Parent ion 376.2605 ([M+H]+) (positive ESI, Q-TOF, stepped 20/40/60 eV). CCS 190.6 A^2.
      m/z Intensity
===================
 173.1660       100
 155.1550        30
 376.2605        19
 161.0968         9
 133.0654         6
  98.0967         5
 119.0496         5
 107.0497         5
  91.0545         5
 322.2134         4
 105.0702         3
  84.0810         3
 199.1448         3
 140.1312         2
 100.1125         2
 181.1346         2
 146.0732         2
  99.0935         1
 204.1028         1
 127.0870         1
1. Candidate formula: C21H33N3O3
2. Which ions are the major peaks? 173.1660 C9H21N2O+, 161.0968 C11H13O+, 155.1550 C9H19N2+
3. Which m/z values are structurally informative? 91.0545 = benzyl/tropylium
4. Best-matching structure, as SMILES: c1cccc(OCC2CC2)c1CNC(=O)N1CCN(CC(C)(C)O)C(C)C1
